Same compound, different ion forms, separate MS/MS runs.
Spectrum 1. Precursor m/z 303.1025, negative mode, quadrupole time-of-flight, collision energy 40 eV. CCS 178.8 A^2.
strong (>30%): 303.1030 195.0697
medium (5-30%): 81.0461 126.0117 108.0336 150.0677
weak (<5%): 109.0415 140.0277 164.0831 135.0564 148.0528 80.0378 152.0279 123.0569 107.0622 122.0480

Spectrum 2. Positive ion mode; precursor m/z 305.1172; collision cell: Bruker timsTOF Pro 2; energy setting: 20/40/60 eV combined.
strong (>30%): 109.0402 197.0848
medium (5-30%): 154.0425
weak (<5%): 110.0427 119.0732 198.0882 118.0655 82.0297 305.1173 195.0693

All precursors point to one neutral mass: 304.1098 from 303.1025 as [M-H]-, 304.1099 from 305.1172 as [M+H]+.
formula	C15H17ClN4O
fragments	from the [M+H]+ precursor, 197.0848 C10H14ClN2+; 154.0425 C8H9ClN+; 119.0732 C8H9N+; 109.0402 C5H5N2O+
smiles	Cc1[nH]ncc1C(=O)N1CCN(c2cccc(Cl)c2)CC1
name	1-(3-chlorophenyl)-4-(5-methyl-1H-pyrazole-4-carbonyl)piperazine
